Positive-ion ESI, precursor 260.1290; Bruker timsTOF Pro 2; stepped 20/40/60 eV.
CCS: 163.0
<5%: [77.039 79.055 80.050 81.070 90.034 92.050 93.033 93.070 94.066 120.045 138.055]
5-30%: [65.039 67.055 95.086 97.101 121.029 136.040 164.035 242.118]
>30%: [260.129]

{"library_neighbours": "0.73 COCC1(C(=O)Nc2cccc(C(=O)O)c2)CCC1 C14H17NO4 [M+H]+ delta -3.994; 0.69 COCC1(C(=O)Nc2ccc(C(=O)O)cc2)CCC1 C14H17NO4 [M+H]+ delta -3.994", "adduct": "[M+H]+", "neutral_mass": "259.1208", "candidate_formulas": "C10H20F3NOS (-0.2 ppm), C8H17N7OS (+0.8 ppm), C15H17NO3 (+3.4 ppm), C13H19F2NS (+4.2 ppm), C9H19F2NO5 (-5.4 ppm); 14 CHNOPSFCl formulas within 10 ppm", "formula": "C15H17NO3", "fragments": "164.035 C8H6NO3+; 136.040 C7H6NO2+; 95.086 C7H11+", "name": "3-(cyclohept-4-ene-1-amido)benzoic acid", "smiles": "O=C(O)c1cccc(NC(=O)C2CCC=CCC2)c1"}
